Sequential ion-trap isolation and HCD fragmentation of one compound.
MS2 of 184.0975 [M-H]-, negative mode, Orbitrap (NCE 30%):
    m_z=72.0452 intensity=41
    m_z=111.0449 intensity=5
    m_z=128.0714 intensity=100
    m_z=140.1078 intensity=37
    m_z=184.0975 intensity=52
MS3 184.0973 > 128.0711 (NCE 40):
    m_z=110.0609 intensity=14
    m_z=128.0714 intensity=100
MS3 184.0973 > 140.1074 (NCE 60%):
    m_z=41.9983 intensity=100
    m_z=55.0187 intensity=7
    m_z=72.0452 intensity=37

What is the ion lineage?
C9H14NO3- -(C3H4O)-> C6H10NO2-
C9H14NO3- -(CO2)-> C8H14NO-
Assigned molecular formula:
C9H15NO3
Translate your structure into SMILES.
CCC(=O)NC1CCC(C(=O)O)C1
